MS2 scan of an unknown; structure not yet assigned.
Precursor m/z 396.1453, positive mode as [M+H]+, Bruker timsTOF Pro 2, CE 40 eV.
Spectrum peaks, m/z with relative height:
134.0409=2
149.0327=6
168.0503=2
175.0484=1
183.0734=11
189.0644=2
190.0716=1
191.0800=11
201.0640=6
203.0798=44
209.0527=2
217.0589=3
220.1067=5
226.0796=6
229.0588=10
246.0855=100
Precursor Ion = C18H18F4N5O+
Fragments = 246.0855 C10H11F3N3O+; 229.0588 C10H8F3N2O+; 201.0640 C9H8F3N2+
Formula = C18H17F4N5O
Rdbe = 11
Smiles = N#Cc1ccc(CNC(=O)N2CCCC(c3ncc(C(F)(F)F)[nH]3)C2)cc1F
Name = N-[(4-cyano-3-fluorophenyl)methyl]-3-[5-(trifluoromethyl)-1H-imidazol-2-yl]piperidine-1-carboxamide
